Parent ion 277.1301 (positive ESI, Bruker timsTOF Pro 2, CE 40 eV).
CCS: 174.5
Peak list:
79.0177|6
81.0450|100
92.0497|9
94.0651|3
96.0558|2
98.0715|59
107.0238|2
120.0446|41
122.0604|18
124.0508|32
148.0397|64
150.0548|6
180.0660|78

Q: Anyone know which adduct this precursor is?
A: [M+H]+
Q: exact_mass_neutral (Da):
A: 276.1222
Q: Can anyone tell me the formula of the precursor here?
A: C13H17N4O3+
Q: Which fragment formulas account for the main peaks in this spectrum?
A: 180.0660 C9H10NO3+; 148.0397 C8H6NO2+; 81.0450 C4H5N2+
Q: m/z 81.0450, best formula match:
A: C4H5N2+
Q: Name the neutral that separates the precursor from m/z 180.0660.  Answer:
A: C4H7N3
Q: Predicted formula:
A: C13H16N4O3
Q: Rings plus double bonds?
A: 8
Q: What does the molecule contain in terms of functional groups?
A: ester; amide; methoxy; pyrazole
Q: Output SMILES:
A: COC(=O)c1c(C)[nH]c(C(=O)Nc2c[nH]nc2C)c1C
Q: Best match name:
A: methyl 2,4-dimethyl-5-[(3-methyl-1H-pyrazol-4-yl)carbamoyl]-1H-pyrrole-3-carboxylate
